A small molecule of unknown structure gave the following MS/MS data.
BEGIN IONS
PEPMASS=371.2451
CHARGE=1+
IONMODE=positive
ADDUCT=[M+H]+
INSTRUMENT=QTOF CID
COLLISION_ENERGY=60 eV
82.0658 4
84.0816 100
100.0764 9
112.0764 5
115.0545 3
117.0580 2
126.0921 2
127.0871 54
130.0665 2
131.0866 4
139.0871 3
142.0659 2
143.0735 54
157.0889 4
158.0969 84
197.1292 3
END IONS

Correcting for [M+H]+, the parent compound comes out at 371.2451 - 1.0073 = 370.2378 Da.
Candidates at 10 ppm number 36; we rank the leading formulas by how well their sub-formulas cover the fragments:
C14H27FN10O +6.7 ppm, 69%
C21H30N4O2 +2.6 ppm, 68%
C26H30N2 -8.3 ppm, 46%
Tie-break: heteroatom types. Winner C21H30N4O2 (+2.6 ppm, RDBE 9); runner-up C14H27FN10O needs more element kinds.
Working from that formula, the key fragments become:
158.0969 C11H12N+, loss of C10H19N3O2
157.0889 C11H11N+, loss of C10H20N3O2
143.0735 C10H9N+, loss of C11H22N3O2
139.0871 C7H11N2O+, loss of C14H20N2O
127.0871 C6H11N2O+, loss of C15H20N2O
112.0764 C6H10NO+, loss of C15H21N3O
100.0764 C5H10NO+, loss of C16H21N3O; methylene-morpholinium
84.0816 C5H10N+, loss of C16H21N3O2
82.0658 C5H8N+, loss of C16H23N3O2
Matched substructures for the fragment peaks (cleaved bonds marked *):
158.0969 *CCc1c[nH]c2cccc(C)c12
157.0889 *CCc1c[nH]c2cccc(C)c12
143.0735 *Cc1c[nH]c2cccc(C)c12
100.0764 *CN1CCOCC1
The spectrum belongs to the C21H30N4O2 compound Cc1cccc2[nH]cc(CCNC(=O)N3CCCC3CN3CCOCC3)c12.
